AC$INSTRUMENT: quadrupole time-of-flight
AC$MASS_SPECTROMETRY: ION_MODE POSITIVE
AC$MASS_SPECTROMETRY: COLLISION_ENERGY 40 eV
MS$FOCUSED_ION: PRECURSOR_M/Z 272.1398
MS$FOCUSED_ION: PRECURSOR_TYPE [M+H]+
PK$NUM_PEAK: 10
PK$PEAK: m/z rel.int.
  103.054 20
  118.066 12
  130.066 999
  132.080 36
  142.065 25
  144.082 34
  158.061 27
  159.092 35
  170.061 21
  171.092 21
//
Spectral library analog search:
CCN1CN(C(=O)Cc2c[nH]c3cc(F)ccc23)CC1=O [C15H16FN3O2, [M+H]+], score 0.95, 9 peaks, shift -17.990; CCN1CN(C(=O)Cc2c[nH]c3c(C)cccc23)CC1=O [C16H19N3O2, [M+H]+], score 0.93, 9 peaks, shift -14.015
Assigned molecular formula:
C15H17N3O2
Fragmentation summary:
159.092 C10H11N2+; 132.080 C9H10N+; 130.066 C9H8N+
What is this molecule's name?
3-ethyl-1-[2-(1H-indol-3-yl)acetyl]imidazolidin-4-one
In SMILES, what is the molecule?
CCN1CN(C(=O)Cc2c[nH]c3ccccc23)CC1=O
